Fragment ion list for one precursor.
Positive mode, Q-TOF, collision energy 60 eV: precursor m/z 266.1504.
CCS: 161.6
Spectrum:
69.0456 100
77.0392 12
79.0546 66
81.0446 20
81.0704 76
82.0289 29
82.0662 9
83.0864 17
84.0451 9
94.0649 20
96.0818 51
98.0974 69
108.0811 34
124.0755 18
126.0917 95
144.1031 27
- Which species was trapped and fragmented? [M+H]+
- Deduce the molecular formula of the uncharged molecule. C13H19N3O3
- Library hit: rac-(2R,4R)-2-methyl-1-[3-(1H-pyrazol-1-yl)propanoyl]piperidine-4-carboxylic acid
- Annotation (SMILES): c1cnn(CCC(=O)N2CCC(C(=O)O)CC2C)c1
